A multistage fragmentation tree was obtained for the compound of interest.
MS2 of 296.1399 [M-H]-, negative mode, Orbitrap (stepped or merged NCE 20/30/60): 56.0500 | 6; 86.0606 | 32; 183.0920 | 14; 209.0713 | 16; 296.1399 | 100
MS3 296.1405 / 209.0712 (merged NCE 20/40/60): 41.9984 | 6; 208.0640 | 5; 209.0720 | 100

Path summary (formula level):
C17H18N3O2-, minus C4H9NO gives C13H9N2O-
{"formula": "C17H19N3O2", "smiles": "Cc1ccc(-c2cccnc2)cc1NC(=O)N1CCOCC1"}
